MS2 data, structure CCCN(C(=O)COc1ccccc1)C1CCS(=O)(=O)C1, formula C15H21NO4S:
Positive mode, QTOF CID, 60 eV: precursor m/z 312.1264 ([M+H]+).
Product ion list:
strong (>30%): 77.0385 [C6H5+]
medium (5-30%): 79.0540 [C6H7+] 107.0493 [C7H7O+]
weak (<5%): 94.0420 [C6H6O+] 98.0940 105.0339 [C7H5O+] 107.0524 79.0590 86.0974 [C5H12N+] 68.0507 [C4H6N+]
CCS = 173.8
